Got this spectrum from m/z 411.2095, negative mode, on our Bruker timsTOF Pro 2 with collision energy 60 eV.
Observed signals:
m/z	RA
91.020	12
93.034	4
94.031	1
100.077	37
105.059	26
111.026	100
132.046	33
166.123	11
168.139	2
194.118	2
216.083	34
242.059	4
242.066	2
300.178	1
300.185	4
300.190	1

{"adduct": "[M-H]-", "candidate_formulas": "C24H29FN2O3 (+1.3 ppm), C18H31F3N2O5 (-4.2 ppm), C17H34F2N4OS2 (+6.2 ppm), C19H35ClF2N2OS (+10.0 ppm); 84 CHNOPSFCl formulas within 10 ppm", "formula": "C24H29FN2O3", "groups": "amide; benzene ring; piperidine; aryl fluoride", "name": "1-(2,2-dimethylpropanoyl)-N-{3-[(3-fluorophenoxy)methyl]phenyl}piperidine-4-carboxamide", "smiles": "CC(C)(C)C(=O)N1CCC(C(=O)Nc2cccc(COc3cccc(F)c3)c2)CC1"}
